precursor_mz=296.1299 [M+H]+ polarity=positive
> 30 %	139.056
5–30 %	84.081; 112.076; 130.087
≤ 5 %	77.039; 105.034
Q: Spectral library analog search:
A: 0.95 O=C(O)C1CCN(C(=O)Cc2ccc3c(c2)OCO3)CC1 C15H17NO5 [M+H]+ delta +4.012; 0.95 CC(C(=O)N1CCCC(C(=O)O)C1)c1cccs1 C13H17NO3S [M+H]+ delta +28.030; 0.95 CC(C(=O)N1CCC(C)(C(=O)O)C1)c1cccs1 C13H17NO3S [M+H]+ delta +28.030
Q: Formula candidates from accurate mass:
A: C15H18FNO4 (+2.2 ppm), C13H20F3NOS (+2.9 ppm), C13H18ClN5O (+8.9 ppm), C12H22FNO4S (-9.3 ppm); 26 CHNOPSFCl formulas within 10 ppm
Q: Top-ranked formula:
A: C15H18FNO4
Q: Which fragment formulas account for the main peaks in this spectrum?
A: 139.056 C8H8FO+, 112.076 C6H10NO+, 84.081 C5H10N+
Q: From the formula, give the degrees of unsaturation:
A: 7
Q: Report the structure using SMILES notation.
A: COc1ccc(CC(=O)N2CCC(C)(C(=O)O)C2)cc1F
Q: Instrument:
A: Bruker timsTOF Pro 2
Q: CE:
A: 40 eV
Q: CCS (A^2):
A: 168.0
